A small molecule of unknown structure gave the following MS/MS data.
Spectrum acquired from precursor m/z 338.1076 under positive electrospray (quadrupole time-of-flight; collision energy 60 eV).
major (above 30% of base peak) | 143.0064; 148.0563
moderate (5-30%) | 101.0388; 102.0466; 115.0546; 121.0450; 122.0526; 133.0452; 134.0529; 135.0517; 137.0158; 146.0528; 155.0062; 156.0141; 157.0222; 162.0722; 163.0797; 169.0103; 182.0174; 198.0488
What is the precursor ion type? [M+H]+. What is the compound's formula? C16H17ClFN3O2. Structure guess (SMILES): Fc1ccc(C2CN(Cc3noc(C4CC4)n3)CCO2)cc1Cl. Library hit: 2-(3-chloro-4-fluorophenyl)-4-[(5-cyclopropyl-1,2,4-oxadiazol-3-yl)methyl]morpholine.
